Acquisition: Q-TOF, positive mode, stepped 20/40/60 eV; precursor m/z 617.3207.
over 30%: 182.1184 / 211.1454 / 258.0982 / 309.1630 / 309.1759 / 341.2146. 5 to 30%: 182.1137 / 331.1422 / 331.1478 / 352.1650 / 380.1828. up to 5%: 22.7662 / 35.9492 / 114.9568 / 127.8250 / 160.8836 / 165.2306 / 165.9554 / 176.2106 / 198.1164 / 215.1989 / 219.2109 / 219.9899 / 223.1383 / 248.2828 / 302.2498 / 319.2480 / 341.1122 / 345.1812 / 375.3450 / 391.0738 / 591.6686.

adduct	[2M+H]+
neutral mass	308.1558
formula	C16H24N2O2S
groups	urea, pyrrolidine, thiophene
smiles	Cc1csc(CNC(=O)N2CCC(C3CCOCC3)C2)c1
name	N-[(4-methylthiophen-2-yl)methyl]-3-(oxan-4-yl)pyrrolidine-1-carboxamide
